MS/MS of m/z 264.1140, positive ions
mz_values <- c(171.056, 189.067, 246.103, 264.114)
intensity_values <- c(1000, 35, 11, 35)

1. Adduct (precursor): [M+H]+
2. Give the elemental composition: C16H13N3O
3. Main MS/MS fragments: 171.056 C10H7N2O+
4. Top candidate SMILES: O=C(Nc1ccccc1)c1cn(-c2ccccc2)cn1
5. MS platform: Bruker timsTOF Pro 2
6. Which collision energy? 20 eV
